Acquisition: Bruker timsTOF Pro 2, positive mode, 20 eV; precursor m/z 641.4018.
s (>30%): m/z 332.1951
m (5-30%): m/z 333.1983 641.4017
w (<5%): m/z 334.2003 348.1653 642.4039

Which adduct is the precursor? [2M+Na]+
Molecular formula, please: C16H27N3O3
Fragment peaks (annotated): 332.1951 C16H27N3NaO3+
